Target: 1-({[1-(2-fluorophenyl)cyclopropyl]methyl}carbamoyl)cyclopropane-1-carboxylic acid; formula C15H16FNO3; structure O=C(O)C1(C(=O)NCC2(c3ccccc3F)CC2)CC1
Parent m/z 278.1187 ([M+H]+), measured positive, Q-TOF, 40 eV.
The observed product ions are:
95.014 12
109.046 100 C7H6F+
113.024 13 C5H5O3+
121.046 15 C8H6F+
134.054 13 C9H7F+
147.061 13 C10H8F+
149.077 44 C10H10F+
166.103 12 C10H13FN+
